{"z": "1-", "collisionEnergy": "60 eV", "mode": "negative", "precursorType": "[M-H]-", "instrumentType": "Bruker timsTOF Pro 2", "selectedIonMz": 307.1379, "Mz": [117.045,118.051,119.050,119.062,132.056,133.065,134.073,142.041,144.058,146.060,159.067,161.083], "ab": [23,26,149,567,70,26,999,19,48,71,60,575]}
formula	C15H18F2N4O
groups	amide, pyrimidine
smiles	Cc1[nH]c2ncnc(NC(=O)C3CCC(F)(F)CC3)c2c1C
